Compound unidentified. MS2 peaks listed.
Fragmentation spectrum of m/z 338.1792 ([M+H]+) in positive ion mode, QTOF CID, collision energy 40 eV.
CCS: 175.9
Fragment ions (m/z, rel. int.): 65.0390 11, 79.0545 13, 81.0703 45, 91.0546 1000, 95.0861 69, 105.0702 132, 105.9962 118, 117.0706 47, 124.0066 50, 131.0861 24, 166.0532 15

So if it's [M+H]+, the molecule itself is 338.1792 - 1.0073 = 337.1719 Da.
Formula: C18H27NO3S, +2.3 ppm, RDBE 6 (one of 29 candidates at 10 ppm).
So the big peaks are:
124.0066 C2H6NO3S+, loss of C16H22
117.0706 C9H9+, loss of C9H19NO3S
105.9962 C2H4NO2S+, loss of C16H24O
105.0702 C8H9+, loss of C10H19NO3S
95.0861 C7H11+, loss of C11H17NO3S
91.0546 C7H7+, loss of C11H21NO3S; benzyl/tropylium
81.0703 C6H9+, loss of C12H19NO3S
The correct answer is N-(2-benzylcyclohexyl)-2-(propane-2-sulfonyl)acetamide, C18H27NO3S, SMILES CC(C)S(=O)(=O)CC(=O)NC1CCCCC1Cc1ccccc1.
Stereo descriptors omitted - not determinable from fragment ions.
